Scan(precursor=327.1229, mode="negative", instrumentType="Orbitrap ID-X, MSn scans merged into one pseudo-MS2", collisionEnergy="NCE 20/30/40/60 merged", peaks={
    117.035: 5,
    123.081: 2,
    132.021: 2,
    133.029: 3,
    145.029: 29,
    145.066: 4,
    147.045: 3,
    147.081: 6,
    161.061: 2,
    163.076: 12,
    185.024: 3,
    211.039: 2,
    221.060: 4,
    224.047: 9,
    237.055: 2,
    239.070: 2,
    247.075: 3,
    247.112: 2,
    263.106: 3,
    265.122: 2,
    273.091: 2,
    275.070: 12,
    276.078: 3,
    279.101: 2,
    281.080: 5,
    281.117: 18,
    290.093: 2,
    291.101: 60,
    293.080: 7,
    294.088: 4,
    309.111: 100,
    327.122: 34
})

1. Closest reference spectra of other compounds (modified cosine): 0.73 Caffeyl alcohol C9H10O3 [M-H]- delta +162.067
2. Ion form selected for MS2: [M-H]-
3. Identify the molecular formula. C19H20O5
4. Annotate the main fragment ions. 309.111 C19H17O4-; 291.101 C19H15O3-; 145.029 C9H5O2-
